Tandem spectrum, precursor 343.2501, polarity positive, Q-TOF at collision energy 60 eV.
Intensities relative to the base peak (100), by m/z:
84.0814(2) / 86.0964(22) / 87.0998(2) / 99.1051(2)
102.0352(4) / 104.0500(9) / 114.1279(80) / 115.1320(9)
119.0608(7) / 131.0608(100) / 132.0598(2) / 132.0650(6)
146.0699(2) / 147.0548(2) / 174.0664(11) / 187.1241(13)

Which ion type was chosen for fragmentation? [M+H]+. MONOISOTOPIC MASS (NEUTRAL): 342.2420. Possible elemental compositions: C20H30N4O (+2.5 ppm), C15H30F4N4 (+6.3 ppm), C19H34O5 (+6.4 ppm); 13 CHNOPSFCl formulas within 10 ppm. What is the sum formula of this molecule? C20H30N4O. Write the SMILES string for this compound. C(CC)(c1nc(-c2ccc(N3CCCCC3)cc2)no1)N(CC)CC.
